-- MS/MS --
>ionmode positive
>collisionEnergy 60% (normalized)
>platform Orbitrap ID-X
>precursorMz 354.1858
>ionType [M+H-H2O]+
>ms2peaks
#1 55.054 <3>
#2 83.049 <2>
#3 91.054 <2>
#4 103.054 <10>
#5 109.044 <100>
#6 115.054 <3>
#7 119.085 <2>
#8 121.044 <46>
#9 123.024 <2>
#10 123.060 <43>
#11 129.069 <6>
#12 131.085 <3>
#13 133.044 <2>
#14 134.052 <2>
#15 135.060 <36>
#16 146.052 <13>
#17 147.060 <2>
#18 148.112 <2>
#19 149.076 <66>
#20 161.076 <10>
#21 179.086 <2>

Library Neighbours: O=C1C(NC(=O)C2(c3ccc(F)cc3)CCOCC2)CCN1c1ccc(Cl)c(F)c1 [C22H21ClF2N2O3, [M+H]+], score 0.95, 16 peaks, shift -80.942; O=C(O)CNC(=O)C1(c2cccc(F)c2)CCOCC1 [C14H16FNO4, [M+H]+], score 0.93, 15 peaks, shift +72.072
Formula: C22H26FNO3
Groups: amide; alcohol; benzene ring; aryl fluoride
Smiles: Cc1cc(C)cc(C(O)CNC(=O)C2(c3ccc(F)cc3)CCOCC2)c1
